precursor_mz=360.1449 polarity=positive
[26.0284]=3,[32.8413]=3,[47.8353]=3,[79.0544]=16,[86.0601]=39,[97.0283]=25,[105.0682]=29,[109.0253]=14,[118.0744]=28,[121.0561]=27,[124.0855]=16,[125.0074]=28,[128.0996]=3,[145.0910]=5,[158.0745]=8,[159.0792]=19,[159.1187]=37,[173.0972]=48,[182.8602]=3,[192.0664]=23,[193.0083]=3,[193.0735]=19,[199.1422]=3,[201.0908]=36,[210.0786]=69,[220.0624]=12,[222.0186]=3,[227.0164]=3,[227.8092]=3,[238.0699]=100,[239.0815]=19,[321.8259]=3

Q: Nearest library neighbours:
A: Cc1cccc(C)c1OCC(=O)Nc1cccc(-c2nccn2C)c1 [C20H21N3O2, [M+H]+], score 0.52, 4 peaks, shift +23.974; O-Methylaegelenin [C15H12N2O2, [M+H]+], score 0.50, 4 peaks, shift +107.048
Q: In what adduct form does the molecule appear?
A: [M+H]+
Q: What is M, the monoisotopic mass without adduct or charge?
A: 359.1369
Q: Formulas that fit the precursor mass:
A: C19H21NO6 (+2.0 ppm), C17H18FN5O3 (-4.9 ppm), C14H27F2NO3S2 (-6.7 ppm); 69 CHNOPSFCl formulas within 10 ppm
Q: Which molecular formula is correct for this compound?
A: C19H21NO6
Q: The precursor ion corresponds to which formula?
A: C19H22NO6+
Q: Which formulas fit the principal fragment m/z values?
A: 210.0786 C10H12NO4+; 173.0972 C12H13O+; 86.0601 C4H8NO+
Q: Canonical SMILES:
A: Cc1ccc(OCc2ccc(C(=O)N3CCOCC3C(=O)O)o2)c(C)c1
Q: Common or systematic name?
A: 4-{5-[(2,4-dimethylphenoxy)methyl]furan-2-carbonyl}morpholine-3-carboxylic acid
Q: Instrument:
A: Bruker timsTOF Pro 2
Q: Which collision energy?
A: stepped 20/40/60 eV
Q: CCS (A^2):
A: 265.5
